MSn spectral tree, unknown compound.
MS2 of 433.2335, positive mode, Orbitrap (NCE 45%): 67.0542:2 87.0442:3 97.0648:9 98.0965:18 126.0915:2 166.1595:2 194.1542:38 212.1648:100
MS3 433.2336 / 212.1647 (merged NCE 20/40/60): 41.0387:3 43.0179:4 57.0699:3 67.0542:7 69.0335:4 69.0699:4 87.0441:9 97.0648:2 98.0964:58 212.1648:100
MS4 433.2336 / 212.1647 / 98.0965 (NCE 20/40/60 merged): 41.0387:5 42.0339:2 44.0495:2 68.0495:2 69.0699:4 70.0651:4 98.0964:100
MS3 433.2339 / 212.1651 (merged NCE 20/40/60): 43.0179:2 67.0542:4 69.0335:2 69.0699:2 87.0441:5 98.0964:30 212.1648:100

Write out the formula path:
C23H33N2O6+, minus C11H11NO4 gives C12H22NO2+, minus C6H10O2 gives C6H12N+
1. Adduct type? [M+H]+
2. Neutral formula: C23H32N2O6
3. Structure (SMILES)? OC1(CN2CCC(COc3noc4cccc(OC5CCOC5)c34)CC2)CCOCC1
